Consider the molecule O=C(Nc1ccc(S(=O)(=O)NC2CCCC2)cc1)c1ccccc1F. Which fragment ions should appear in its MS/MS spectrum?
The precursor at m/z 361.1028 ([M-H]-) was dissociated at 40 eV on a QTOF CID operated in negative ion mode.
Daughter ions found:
265.0656=100 "C12H13N2O3S-"
213.0594=29
95.0295=22 "C6H4F-"
201.1034=20
222.0593=15 "C11H12NO2S-"
133.0403=7
194.0613=6 "C13H8NO-"
75.0229=5 "C6H3-"
199.0881=4
361.1020=4 "C18H18FN2O3S-"
197.0022=3 "C7H5N2O3S-"
193.0533=3 "C13H7NO-"
